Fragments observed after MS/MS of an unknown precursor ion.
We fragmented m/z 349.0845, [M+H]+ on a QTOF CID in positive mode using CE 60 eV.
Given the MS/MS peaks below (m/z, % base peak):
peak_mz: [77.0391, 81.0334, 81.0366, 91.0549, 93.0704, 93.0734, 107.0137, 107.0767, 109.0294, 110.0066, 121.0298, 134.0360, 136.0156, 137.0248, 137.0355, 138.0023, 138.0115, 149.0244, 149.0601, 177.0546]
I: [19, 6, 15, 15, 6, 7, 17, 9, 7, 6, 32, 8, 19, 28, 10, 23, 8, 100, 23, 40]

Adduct [M+H]+ -> M = 349.0845 - 1.0073 = 348.0772 Da
At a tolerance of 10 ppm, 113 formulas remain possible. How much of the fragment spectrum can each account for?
C11H17ClN6O3S +0.2 ppm, 100%
C10H17N6O4PS +0.8 ppm, 100%
C14H18F2N2O2S2 -1.6 ppm, 98%
C16H16N2O5S -2.2 ppm, 100%
Coverage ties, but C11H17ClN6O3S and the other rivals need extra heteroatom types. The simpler C16H16N2O5S is right (-2.2 ppm; RDBE 10).
Product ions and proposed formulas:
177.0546 C10H9O3+, loss of C6H8N2O2S
149.0601 C9H9O2+, loss of C7H8N2O3S
149.0244 C8H5O3+, loss of C8H12N2O2S
138.0023 C6H4NOS+, loss of C10H13NO4
137.0248 C7H5O3+, loss of C9H12N2O2S
136.0156 C7H4O3+, loss of C9H13N2O2S
121.0298 C7H5O2+, loss of C9H12N2O3S
107.0137 C6H3O2+, loss of C10H14N2O3S
77.0391 C6H5+, loss of C10H12N2O5S; phenyl
Annotated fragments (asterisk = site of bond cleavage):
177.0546 *C(=O)c1ccc2c(c1)OCCCO2
149.0601 *c1ccc2c(c1)OCCCO2
138.0023 *CCc1nc(C(*)=O)cs1
Correct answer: O=C(NCCc1nc(C(=O)O)cs1)c1ccc2c(c1)OCCCO2 with formula C16H16N2O5S
